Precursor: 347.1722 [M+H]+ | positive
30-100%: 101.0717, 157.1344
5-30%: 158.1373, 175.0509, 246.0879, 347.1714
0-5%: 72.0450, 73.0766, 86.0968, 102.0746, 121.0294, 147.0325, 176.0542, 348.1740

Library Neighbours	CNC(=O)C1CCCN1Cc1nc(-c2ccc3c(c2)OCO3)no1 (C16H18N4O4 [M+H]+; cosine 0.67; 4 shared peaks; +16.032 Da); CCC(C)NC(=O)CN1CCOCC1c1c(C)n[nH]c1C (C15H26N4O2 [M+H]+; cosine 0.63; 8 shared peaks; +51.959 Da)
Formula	C17H22N4O4
Fragments	246.0879 C12H12N3O3+, 175.0509 C9H7N2O2+, 157.1344 C8H17N2O+, 101.0717 C4H9N2O+, 86.0968 C5H12N+
Rdbe	9
Smiles	CN(CC(=O)NC(C)(C)C)Cc1nc(-c2ccc3c(c2)OCO3)no1
Instrument	Bruker timsTOF Pro 2
Collision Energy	20/40/60 eV combined
Ccs	185.9
